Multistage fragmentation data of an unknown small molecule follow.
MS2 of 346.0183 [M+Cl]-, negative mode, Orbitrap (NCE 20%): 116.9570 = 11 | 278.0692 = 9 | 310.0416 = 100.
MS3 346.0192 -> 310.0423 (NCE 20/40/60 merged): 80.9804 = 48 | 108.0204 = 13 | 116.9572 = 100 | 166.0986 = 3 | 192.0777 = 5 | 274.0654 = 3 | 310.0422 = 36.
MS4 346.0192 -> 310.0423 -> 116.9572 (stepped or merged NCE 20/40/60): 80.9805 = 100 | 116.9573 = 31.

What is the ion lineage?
C13H14Cl2N3O2S- -(ClH)-> C13H13ClN3O2S- -(C9H11N3O2)-> C4H2ClS-
{"formula": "C13H14ClN3O2S", "smiles": "O=C(Nc1cnn(CC2CCCO2)c1)c1ccc(Cl)s1"}
